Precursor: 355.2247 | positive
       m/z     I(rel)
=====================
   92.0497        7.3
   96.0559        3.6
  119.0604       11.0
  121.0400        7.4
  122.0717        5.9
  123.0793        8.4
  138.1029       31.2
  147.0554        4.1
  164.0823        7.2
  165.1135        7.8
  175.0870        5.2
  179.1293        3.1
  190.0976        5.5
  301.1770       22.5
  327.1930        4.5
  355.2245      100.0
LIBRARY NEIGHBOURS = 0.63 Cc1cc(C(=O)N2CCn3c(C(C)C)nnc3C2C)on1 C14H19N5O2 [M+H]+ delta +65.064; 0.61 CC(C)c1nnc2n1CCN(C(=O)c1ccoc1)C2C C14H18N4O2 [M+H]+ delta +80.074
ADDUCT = [M+H]+
NEUTRAL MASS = 354.2168
FORMULA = C19H26N6O
FRAGMENTS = 301.1770 C15H21N6O+; 165.1135 C8H13N4+; 138.1029 C7H12N3+; 121.0400 C6H5N2O+; 119.0604 C7H7N2+
SMILES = CC(C)c1nnc2n1CCN(C(=O)c1ccnc(NC3CCC3)c1)C2C
NAME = N-cyclobutyl-4-[8-methyl-3-(propan-2-yl)-5H,6H,7H,8H-[1,2,4]triazolo[4,3-a]pyrazine-7-carbonyl]pyridin-2-amine
INSTRUMENT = Bruker timsTOF Pro 2
COLLISION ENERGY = 20/40/60 eV combined
CCS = 197.0
